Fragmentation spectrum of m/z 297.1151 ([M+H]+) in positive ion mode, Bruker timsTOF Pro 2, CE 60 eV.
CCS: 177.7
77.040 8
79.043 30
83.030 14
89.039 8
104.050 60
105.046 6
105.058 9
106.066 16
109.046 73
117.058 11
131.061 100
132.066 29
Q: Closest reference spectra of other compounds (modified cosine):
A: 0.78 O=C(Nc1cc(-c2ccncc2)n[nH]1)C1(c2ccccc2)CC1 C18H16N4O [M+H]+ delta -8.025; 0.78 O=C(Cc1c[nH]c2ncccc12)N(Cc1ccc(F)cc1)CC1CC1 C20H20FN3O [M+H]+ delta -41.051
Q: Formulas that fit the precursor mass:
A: C8H15ClF2N8 (+0.7 ppm), C16H13FN4O (+1.6 ppm), C11H13F5N4 (+6.0 ppm), C11H19F2N2O3P (-7.8 ppm); 35 CHNOPSFCl formulas within 10 ppm
Q: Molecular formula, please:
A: C16H13FN4O
Q: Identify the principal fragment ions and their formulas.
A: 109.046 C7H6F+
Q: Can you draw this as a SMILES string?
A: O=C(Cc1ccc(F)cc1)Nc1cc(-c2ccncc2)n[nH]1
Q: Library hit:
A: 2-(4-fluorophenyl)-N-[3-(pyridin-4-yl)-1H-pyrazol-5-yl]acetamide
